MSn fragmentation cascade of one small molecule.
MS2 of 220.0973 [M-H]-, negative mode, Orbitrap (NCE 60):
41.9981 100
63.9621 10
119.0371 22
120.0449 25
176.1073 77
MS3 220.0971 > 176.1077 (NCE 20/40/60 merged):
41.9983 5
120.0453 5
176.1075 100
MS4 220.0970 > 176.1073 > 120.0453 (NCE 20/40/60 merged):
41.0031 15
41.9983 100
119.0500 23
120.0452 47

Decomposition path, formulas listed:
C12H14NO3- -(CO2)-> C11H14NO- -(C4H8)-> C7H6NO-
FORMULA: C12H15NO3
NAME: 4-(tert-butylcarbamoyl)benzoic acid
SMILES: CC(C)(C)NC(=O)c1ccc(C(=O)O)cc1
